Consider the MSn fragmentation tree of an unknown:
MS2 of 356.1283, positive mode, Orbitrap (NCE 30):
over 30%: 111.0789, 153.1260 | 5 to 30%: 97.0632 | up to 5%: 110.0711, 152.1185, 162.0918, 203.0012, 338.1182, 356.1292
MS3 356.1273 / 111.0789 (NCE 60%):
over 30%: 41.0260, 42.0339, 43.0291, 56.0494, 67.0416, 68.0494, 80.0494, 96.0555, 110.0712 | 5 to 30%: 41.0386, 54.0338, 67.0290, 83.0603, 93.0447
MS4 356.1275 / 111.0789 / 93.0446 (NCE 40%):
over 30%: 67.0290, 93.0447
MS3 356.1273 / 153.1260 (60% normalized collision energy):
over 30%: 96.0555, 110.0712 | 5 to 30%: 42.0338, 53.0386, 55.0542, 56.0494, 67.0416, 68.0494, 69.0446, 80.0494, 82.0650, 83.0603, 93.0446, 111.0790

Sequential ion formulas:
C15H22N3O5S+, minus C10H13O5S gives C5H9N3+, minus H4N gives C5H5N2+
C15H22N3O5S+, minus C7H7O5S gives C8H15N3+
adduct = [M+H]+
formula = C15H21N3O5S
smiles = CCCC(C)c1cc(NS(=O)(=O)c2cc(C(=O)OC)oc2C)n[nH]1
name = methyl 5-methyl-4-{[3-(pentan-2-yl)-1H-pyrazol-5-yl]sulfamoyl}furan-2-carboxylate
